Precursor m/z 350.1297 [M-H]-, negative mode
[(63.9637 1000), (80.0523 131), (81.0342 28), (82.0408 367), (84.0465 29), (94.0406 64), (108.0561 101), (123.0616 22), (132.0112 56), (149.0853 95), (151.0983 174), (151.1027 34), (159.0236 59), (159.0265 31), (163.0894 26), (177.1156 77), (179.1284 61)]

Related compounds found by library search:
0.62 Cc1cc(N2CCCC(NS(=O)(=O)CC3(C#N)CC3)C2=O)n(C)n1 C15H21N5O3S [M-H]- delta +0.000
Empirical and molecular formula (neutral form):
C15H21N5O3S
Key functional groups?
lactam, nitrile, sulfonamide, pyrazole
Translate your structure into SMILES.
CCn1nccc1N1CCCC(NS(=O)(=O)CC2(C#N)CC2)C1=O
Library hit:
1-(1-cyanocyclopropyl)-N-[1-(1-ethyl-1H-pyrazol-5-yl)-2-oxopiperidin-3-yl]methanesulfonamide
Instrument:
Bruker timsTOF Pro 2
CE:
60 eV
Collision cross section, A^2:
179.1
